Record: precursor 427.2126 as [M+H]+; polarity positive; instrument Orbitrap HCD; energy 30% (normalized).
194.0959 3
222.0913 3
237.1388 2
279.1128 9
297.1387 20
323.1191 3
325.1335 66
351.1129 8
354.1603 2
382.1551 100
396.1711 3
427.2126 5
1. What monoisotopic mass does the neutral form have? 426.2056
2. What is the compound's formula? C26H26N4O2
3. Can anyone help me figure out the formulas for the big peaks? 396.1711 C25H22N3O2+; 382.1551 C24H20N3O2+; 351.1129 C23H15N2O2+; 325.1335 C22H17N2O+; 297.1387 C21H17N2+
4. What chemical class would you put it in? Indolecarboxylic acids and derivatives
5. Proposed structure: CNC(=O)c1ccc2c(C(=Nc3cccc(CN(C)C)c3)c3ccccc3)c(O)[nH]c2c1
6. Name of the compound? MEK inhibitor
